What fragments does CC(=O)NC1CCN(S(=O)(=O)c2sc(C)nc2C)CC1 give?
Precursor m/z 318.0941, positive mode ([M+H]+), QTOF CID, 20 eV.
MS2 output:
> 114.038: 8
> 163.054: 35
> 175.985: 18
> 205.011: 28
> 205.065: 4
> 259.058: 49
> 276.085: 53
> 318.095: 100
